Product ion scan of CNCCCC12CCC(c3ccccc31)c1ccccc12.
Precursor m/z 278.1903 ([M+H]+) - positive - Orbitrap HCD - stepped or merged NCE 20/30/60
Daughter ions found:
44.0494 3
91.0540 21
115.0541 5
117.0697 21
128.0619 2
129.0697 3
131.0854 5
141.0697 11
143.0854 3
169.1011 12
178.0777 28
179.0855 3
191.0855 44
193.1011 2
203.0856 3
204.0934 11
219.1168 20
247.1478 3
250.1586 54
278.1901 100
